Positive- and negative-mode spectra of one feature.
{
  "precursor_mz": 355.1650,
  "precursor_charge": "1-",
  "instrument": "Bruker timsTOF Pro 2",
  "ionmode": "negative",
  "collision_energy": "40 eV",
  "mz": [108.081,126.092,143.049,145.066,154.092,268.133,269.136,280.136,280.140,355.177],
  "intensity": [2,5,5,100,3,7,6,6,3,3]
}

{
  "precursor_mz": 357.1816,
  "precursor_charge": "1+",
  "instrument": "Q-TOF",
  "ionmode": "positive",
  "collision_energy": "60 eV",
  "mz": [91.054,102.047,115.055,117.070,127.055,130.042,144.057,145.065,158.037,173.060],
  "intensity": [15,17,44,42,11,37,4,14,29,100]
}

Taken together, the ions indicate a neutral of 356.1723 from 355.1650 as [M-H]-; 356.1743 from 357.1816 as [M+H]+.
Formula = C20H24N2O4
Fragments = from the [M-H]- precursor, 280.136 C18H18NO2-, 268.133 C17H18NO2-, 145.066 C10H9O-, 143.049 C10H7O-, 126.092 C7H12NO-
Name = (3aR,7aR)-2-(2-ethyl-1-benzofuran-3-carbonyl)-N-methyl-octahydropyrano[3,4-c]pyrrole-7a-carboxamide
Smiles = CCc1oc2ccccc2c1C(=O)N1CC2COCCC2(C(=O)NC)C1
